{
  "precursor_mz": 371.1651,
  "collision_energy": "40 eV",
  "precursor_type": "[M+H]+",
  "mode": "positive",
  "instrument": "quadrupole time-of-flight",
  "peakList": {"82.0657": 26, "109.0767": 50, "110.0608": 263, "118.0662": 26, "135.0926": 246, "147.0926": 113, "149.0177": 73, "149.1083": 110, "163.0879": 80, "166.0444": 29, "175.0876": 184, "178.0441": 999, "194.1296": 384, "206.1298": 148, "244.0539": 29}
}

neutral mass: 370.1576
precursor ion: C18H23N6OS+
fragments: 194.1296 C10H16N3O+; 178.0441 C8H8N3S+; 175.0876 C10H11N2O+; 135.0926 C8H11N2+; 110.0608 C6H8NO+
formula: C18H22N6OS
rdbe: 11
groups: lactam, aniline nitrogen, thiophene, pyrazole, pyrimidine
smiles: CN1C(=O)CC(CNc2ncnc3sc(C)cc23)C1c1cnn(C)c1C
